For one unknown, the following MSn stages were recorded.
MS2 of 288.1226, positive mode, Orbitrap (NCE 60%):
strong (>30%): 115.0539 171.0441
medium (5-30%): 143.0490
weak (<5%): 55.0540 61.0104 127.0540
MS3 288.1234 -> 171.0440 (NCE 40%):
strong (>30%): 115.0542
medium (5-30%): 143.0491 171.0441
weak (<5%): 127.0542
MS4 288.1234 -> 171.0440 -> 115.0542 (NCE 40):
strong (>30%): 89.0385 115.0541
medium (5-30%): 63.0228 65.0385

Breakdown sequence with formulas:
C16H18NO4+ -(C5H11NO2)-> C11H7O2+ -(C2O2)-> C9H7+
Adduct	[M+H]+
Formula	C16H17NO4
Smiles	O=C(O)CCCCNC(=O)c1occc1-c1ccccc1
